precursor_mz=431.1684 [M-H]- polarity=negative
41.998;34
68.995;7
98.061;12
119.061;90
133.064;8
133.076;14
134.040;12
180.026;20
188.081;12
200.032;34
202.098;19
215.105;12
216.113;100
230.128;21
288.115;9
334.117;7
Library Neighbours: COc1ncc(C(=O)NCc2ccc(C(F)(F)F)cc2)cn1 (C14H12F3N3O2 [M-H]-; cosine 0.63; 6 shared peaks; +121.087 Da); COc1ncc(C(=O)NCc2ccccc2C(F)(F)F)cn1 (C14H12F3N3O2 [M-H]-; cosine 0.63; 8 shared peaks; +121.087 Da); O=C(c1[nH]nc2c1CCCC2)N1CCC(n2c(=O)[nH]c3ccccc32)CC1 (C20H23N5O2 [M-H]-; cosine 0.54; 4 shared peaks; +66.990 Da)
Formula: C22H23F3N4O2
Rdbe: 12
Groups: amide; benzene ring; trifluoromethyl
Smiles: Cc1cc(-c2nnc(C3CCC3)o2)c(C)n1CC(=O)NCc1ccccc1C(F)(F)F
Instrument: Orbitrap ID-X
Collision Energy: NCE 45
